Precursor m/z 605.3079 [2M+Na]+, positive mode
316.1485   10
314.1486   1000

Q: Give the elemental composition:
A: C15H21N3O3
Q: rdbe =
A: 7
Q: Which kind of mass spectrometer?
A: Bruker timsTOF Pro 2
Q: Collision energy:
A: 40 eV
Q: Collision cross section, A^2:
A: 243.1
